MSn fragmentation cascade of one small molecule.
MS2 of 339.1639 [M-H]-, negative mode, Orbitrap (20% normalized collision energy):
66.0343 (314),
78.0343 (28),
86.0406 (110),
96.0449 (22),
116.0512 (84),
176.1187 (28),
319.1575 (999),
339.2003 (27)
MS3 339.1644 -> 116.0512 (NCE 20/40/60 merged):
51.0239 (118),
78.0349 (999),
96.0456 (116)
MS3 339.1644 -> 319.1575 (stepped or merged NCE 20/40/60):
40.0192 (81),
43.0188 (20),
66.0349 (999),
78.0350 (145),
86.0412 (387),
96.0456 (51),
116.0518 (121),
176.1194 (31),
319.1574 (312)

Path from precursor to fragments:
C16H21F2N4O2- -(C11H14FN3O)-> C5H7FNO-
C16H21F2N4O2- -(FH)-> C16H20FN4O2-
- What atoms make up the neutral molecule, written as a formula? C16H22F2N4O2
- Compound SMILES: O=C(Nc1ccc(N2CCCCC2)nc1)N1CCOCC(F)(F)C1
